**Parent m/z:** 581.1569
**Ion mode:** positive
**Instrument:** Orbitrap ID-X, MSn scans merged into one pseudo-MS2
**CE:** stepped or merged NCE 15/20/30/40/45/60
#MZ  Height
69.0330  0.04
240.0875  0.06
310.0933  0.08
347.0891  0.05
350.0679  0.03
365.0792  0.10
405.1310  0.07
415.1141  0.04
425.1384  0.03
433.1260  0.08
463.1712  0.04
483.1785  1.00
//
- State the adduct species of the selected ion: [M+H]+
- Neutral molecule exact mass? 580.1483
- Calculated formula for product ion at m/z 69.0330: C4H5O+
- Provide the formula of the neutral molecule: C23H26FN6O9P
- Degree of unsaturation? 14
- What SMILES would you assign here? COc1cc(Nc2ncc(F)c(Nc3ccc4c(n3)N(COP(=O)(O)O)C(=O)C(C)(C)O4)n2)cc(OC)c1OC
- What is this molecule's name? Fostamatinib
